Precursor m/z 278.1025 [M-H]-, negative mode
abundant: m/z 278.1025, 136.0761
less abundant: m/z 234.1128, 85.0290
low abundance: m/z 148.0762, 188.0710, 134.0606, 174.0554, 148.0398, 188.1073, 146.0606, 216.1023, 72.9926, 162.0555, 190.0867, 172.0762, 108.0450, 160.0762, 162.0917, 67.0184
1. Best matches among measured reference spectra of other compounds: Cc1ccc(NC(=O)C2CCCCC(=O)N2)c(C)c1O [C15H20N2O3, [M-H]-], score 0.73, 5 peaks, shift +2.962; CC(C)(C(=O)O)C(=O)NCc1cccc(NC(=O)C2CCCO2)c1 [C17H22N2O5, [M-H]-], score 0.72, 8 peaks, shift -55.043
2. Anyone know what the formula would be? C14H17NO5
3. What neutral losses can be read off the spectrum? CO2 (carbon dioxide) to 234.1128
4. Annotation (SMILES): Cc1ccc(NC(=O)C2CCC(C(=O)O)O2)c(C)c1O
5. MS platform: Orbitrap ID-X
6. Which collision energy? stepped or merged NCE 20/45/60
